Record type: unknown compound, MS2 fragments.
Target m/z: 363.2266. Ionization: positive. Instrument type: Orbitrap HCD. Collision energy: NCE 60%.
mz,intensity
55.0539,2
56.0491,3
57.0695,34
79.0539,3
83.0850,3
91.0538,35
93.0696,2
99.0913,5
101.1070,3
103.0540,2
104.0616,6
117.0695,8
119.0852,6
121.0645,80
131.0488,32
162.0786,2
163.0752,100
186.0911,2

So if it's [M+H]+, the molecule itself is 363.2266 - 1.0073 = 362.2193 Da.
Formula: C20H30N2O4, -3.4 ppm, RDBE 7 (one of 15 candidates at 5 ppm).
Fragment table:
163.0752 C10H11O2+, loss of C10H20N2O2
131.0488 C9H7O+, loss of C11H24N2O3
121.0645 C8H9O+, loss of C12H22N2O3
91.0538 C7H7+, loss of C13H24N2O4; benzyl/tropylium
57.0695 C4H9+, loss of C16H22N2O4; butyl cation
Solution: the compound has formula C20H30N2O4 and SMILES COC(=O)Cc1ccc(CN2CCN(C(=O)OC(C)(C)C)C(C)C2)cc1.
